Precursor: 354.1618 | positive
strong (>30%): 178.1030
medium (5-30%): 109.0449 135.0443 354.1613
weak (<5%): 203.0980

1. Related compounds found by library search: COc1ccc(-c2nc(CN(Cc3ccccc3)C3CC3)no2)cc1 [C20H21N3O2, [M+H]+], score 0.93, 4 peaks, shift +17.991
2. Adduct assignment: [M+H]+
3. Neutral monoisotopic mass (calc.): 353.1540
4. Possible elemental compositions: C15H23F4N3S (-1.0 ppm), C20H20FN3O2 (+1.6 ppm), C15H29ClNO4P (+6.4 ppm), C13H25FN3O5P (+8.3 ppm); 56 CHNOPSFCl formulas within 10 ppm
5. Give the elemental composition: C20H20FN3O2
6. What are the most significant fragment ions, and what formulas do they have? 178.1030 C11H13FN+; 109.0449 C7H6F+
7. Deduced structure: COc1ccc(-c2nc(CN(Cc3ccccc3F)C3CC3)no2)cc1
8. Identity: N-[(2-fluorophenyl)methyl]-N-{[5-(4-methoxyphenyl)-1,2,4-oxadiazol-3-yl]methyl}cyclopropanamine
9. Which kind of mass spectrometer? Bruker timsTOF Pro 2
10. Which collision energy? 20 eV
11. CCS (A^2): 182.8
